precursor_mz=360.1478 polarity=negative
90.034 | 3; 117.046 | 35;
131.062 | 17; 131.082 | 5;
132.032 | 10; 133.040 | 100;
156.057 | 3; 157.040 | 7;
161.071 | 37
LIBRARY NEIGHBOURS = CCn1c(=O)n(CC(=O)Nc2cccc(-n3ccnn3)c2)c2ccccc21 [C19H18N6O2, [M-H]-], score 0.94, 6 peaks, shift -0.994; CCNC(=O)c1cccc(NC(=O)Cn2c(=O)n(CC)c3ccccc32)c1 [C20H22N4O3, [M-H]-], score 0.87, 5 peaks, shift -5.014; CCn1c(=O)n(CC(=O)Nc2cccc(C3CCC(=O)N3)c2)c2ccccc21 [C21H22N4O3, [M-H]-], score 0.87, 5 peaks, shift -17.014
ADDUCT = [M-H]-
CANDIDATE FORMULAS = C20H19N5O2 (+3.3 ppm), C16H24FNO7 (+3.9 ppm), C12H26ClF2N5OS (+10.0 ppm); 67 CHNOPSFCl formulas within 10 ppm
FORMULA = C20H19N5O2
FRAGMENTS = 161.071 C9H9N2O-; 133.040 C7H5N2O-; 117.046 C7H5N2-
SMILES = CCn1c(=O)n(CC(=O)Nc2cccc(-n3cccn3)c2)c2ccccc21
NAME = 2-(3-ethyl-2-oxo-2,3-dihydro-1H-1,3-benzodiazol-1-yl)-N-[3-(1H-pyrazol-1-yl)phenyl]acetamide
INSTRUMENT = Bruker timsTOF Pro 2
COLLISION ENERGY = 60 eV
CCS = 213.7
